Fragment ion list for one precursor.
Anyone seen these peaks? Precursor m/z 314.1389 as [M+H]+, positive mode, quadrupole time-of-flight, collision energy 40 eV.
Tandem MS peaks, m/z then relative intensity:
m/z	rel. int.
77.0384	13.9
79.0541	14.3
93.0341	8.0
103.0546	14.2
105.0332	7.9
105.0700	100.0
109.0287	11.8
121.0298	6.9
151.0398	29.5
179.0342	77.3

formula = C18H19NO4
smiles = CN(CCc1ccccc1)C(=O)c1cccc(OCC(=O)O)c1
